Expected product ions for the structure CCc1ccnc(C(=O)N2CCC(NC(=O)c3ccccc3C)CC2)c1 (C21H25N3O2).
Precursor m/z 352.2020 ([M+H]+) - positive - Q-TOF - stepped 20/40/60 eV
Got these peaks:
HIGH (> 30 %)	119.0501 [C8H7O+] 352.2022 [C21H26N3O2+] 91.0550 [C7H7+]
MID (5–30 %)	106.0661 [C7H8N+] 217.1364 [C13H17N2O+] 216.1500 [C13H18N3+]
LOW (≤ 5 %)	79.0550 [C6H7+] 84.0812 [C5H10N+] 77.0391 [C6H5+]
CCS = 188.0
